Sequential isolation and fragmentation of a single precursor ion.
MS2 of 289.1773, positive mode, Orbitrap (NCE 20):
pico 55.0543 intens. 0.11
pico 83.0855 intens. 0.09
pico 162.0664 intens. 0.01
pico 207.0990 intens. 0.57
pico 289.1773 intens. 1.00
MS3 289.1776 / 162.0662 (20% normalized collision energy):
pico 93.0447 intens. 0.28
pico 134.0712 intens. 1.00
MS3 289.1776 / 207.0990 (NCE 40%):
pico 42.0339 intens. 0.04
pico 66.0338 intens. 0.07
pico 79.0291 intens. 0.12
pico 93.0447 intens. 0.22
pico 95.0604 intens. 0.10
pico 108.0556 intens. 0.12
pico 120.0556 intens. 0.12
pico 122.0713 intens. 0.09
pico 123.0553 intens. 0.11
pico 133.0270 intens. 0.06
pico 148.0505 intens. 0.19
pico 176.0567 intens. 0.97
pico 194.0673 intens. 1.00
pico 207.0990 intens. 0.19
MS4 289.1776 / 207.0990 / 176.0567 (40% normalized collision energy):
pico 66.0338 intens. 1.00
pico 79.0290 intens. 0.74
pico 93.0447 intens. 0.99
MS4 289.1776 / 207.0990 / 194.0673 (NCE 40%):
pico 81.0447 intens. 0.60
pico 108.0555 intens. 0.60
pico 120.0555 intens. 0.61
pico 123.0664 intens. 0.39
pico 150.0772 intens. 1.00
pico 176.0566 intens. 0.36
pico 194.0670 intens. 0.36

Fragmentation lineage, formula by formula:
C14H21N6O+, minus C6H10 gives C8H11N6O+, minus CH5N gives C7H6N5O+
Q: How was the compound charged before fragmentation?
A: [M+H]+
Q: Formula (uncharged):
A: C14H20N6O
Q: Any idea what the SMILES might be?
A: [nH]1nc(C(=O)N(C)C2CC(C)(C)C2)c(-c2ccnn2C)n1
